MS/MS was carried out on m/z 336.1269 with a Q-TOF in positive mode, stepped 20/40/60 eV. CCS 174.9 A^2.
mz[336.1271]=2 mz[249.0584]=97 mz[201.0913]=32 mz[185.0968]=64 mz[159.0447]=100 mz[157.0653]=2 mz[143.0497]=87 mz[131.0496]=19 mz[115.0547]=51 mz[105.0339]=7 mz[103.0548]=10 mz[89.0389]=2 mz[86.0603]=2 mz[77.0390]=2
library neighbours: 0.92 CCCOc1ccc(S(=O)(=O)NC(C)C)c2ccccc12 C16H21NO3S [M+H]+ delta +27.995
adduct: [M+H]+
neutral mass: 335.1191
candidate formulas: C17H21NO4S (+1.5 ppm), C14H20ClF2N3O2 (-4.7 ppm), C10H18FN7O3S (+6.1 ppm), C15H20F3NO2S (+8.8 ppm); 59 CHNOPSFCl formulas within 10 ppm
formula: C17H21NO4S
fragments: 249.0584 C13H13O3S+; 185.0968 C13H13O+; 143.0497 C10H7O+; 115.0547 C9H7+
smiles: CCCOc1ccc(S(=O)(=O)N2CCOCC2)c2ccccc12
